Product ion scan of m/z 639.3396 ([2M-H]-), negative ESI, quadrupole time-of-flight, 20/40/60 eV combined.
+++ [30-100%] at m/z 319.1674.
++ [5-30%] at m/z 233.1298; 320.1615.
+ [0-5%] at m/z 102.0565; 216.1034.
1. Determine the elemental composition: C17H24N2O4
2. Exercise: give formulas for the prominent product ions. 319.1674 C17H23N2O4-; 233.1298 C13H17N2O2-; 102.0565 C4H8NO2-
3. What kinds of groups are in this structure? carboxylic acid, amide, benzene ring
4. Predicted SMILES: C(NC(=O)c1cccc(C)c1)(C(=O)NCC(C)C(=O)O)C(C)C
